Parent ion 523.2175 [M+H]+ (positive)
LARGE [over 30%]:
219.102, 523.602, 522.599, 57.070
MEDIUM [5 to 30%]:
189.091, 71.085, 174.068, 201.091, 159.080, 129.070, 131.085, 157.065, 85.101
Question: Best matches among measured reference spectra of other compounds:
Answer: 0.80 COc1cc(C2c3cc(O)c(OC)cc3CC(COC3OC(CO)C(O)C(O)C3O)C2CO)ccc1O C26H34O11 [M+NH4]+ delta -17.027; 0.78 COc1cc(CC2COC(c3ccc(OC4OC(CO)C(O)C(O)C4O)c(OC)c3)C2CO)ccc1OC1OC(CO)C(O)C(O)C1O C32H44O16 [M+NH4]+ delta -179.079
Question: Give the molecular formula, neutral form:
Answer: C26H34O11
Question: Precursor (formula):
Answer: C26H35O11+
Question: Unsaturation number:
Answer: 10
Question: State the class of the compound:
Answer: Lignan glycosides
Question: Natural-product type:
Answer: Shikimates and Phenylpropanoids > Lignans > Arylnaphthalene and aryltetralin lignans
Question: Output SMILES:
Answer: c1(OC)cc(C2c3cc(O)c(OC)cc3CC(CO)C2COC2OC(CO)C(O)C(O)C2O)ccc1O
Question: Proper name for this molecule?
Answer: Isolariciresinol 9'-O-glucoside
Question: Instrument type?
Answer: Orbitrap ID-X
Question: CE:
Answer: stepped or merged NCE 20/60
